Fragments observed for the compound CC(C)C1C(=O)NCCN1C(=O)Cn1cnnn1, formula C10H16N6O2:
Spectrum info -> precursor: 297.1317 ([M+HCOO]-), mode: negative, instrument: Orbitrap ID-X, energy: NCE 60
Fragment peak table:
Product m/z, I(rel)
41.9981, 147
44.9977, 1000
69.0202, 29
71.0246, 25
98.0355, 28
100.0763, 54
112.0763, 184
139.0873, 22
141.1028, 143
